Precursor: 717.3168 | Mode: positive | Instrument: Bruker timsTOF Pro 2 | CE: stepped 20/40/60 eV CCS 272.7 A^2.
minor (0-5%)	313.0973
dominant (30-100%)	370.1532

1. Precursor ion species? [2M+Na]+
2. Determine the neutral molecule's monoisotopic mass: 347.1634
3. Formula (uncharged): C21H21N3O2
4. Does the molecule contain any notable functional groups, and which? amide, benzene ring, indole
5. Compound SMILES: O=C(NC(Cc1ccccc1)C(=O)NC1CC1)c1ccc2cc[nH]c2c1
